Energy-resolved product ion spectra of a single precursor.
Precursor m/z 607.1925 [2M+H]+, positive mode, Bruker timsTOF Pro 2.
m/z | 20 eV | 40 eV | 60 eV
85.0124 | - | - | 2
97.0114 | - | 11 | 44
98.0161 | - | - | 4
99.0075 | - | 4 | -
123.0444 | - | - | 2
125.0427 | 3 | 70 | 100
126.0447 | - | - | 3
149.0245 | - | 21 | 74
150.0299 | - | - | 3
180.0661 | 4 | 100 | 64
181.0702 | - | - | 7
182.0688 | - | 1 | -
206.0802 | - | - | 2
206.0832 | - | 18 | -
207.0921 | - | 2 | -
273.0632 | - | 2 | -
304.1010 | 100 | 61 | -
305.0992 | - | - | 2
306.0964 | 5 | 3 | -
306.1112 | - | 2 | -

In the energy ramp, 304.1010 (C16H18NO3S+) starts as the base peak and 125.0427 (C7H9S+) ends as it.
1. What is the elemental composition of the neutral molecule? C16H17NO3S
2. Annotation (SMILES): CC(Cc1ccsc1)N(C)C(=O)c1cccc(C(=O)O)c1
